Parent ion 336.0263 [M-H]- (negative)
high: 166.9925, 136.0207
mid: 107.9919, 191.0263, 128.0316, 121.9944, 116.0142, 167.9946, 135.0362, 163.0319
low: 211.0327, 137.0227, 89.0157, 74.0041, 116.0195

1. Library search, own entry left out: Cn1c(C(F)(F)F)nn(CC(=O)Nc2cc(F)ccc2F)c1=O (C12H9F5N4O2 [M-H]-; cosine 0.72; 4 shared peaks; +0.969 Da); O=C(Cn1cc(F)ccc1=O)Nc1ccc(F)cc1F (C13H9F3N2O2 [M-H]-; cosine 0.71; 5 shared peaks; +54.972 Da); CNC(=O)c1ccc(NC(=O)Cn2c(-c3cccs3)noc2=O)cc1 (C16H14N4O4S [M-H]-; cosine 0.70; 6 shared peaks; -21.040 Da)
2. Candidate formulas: C15H13FNO3PS (-0.6 ppm), C14H9F2N3O3S (+0.9 ppm), C20H7N3OS (+7.7 ppm), C16H16ClNOS2 (-7.7 ppm); 105 CHNOPSFCl formulas within 10 ppm
3. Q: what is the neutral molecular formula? C14H9F2N3O3S
4. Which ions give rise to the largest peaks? 166.9925 C6H3N2O2S-; 136.0207 C7H3FNO-; 128.0316 C6H4F2N-; 121.9944 C5H2N2S-; 116.0142 C7H2NO-
5. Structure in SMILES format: s1cccc1-c1noc(=O)n1CC(=O)Nc1ccc(F)cc1F
6. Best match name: N-(2,4-difluorophenyl)-2-[5-oxo-3-(thiophen-2-yl)-4,5-dihydro-1,2,4-oxadiazol-4-yl]acetamide
7. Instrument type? Bruker timsTOF Pro 2
8. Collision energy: 40 eV
9. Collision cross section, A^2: 168.4
